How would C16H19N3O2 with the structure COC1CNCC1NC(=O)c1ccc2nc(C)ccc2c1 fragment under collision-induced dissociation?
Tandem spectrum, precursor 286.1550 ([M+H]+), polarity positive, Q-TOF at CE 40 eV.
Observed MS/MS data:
68.050 (I=7),
115.055 (I=29),
142.066 (I=65),
144.081 (I=9),
157.090 (I=3),
170.061 (I=100),
172.075 (I=2),
187.088 (I=7)
